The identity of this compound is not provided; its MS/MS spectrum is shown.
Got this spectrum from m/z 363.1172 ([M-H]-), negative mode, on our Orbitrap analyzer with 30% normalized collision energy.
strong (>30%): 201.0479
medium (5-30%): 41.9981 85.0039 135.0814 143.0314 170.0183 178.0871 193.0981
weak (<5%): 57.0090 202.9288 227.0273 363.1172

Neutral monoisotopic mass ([M-H]-): 363.1172 + 1.0073 = 364.1245 Da
formula_candidates=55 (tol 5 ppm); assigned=C18H18F2N2O4; error=+2.8 ppm; rdbe=10
What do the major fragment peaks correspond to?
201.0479 C8H7F2N2O2-, loss of C10H10O2
193.0981 C10H13N2O2-, loss of C8H4F2O2
178.0871 C10H12NO2-, loss of C8H5F2NO2
85.0039 C2HN2O2-, loss of C16H16F2O2
41.9981 CNO-, loss of C17H17F2NO3; cyanate
Fragment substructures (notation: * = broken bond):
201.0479 *NNC(=O)C(O)c1cc(F)cc(F)c1
193.0981 *NNC(=O)c1ccc(O)c(C)c1CC
178.0871 *NC(=O)c1ccc(O)c(C)c1CC
85.0039 *C(=O)NNC(*)=O
Assigned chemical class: Benzenoids > Benzene and substituted derivatives > Phenylacetamides
Annotation: CCc1c(C(=O)NNC(=O)C(O)c2cc(F)cc(F)c2)ccc(O)c1C, C18H18F2N2O4
